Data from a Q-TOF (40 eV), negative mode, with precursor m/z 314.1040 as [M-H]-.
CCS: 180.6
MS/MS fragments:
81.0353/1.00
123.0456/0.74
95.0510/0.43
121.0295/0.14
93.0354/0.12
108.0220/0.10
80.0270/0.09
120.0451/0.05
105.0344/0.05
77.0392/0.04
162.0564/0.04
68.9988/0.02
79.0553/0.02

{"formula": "C17H17NO5", "smiles": "C(=O)(O)c1cccc(C(=O)N2CCOCC2c2ccc(C)o2)c1"}
